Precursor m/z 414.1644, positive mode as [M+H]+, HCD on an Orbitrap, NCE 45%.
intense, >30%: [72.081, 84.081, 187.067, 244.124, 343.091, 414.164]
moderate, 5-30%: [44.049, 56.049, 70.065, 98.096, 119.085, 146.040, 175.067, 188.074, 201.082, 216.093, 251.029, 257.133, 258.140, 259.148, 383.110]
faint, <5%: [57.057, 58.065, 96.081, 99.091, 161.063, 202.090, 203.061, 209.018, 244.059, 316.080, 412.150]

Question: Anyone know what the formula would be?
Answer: C22H24FN3O2S
Question: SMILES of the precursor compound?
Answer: c12ccc(F)cc1c(N1CCN(CC)CC1)c(S(=O)(=O)c1ccc(C)cc1)cn2
